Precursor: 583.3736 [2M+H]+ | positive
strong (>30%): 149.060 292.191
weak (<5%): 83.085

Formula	C17H25NO3
Smiles	CCOc1cccc(C(=O)N2CCOCC2CC(C)C)c1
Instrument	Bruker timsTOF Pro 2
Collision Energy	40 eV
Ccs	241.6
